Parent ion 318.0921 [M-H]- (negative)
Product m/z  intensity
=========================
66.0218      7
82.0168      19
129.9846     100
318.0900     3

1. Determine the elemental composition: C15H17N3O3S
2. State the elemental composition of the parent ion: C15H16N3O3S-
3. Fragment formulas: 129.9846 C3H2N2O2S-
4. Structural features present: aniline nitrogen, sulfonamide, benzene ring, pyrazole
5. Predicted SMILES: O=S(=O)(c1cn[nH]c1)N1CC2(CCOCC2)c2ccccc21
6. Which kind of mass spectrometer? Bruker timsTOF Pro 2
7. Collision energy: 40 eV
8. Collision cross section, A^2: 167.7
